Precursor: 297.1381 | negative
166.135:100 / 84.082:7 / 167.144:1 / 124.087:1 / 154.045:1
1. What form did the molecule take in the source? [M-H]-
2. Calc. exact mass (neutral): 298.1463
3. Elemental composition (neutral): C13H22N4O2S
4. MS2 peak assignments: 84.082 C5H10N-
5. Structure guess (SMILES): CCc1nsc(N2CCCN(C(CC)C(=O)O)CC2)n1
6. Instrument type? Bruker timsTOF Pro 2
7. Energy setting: 40 eV
8. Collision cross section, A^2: 173.6
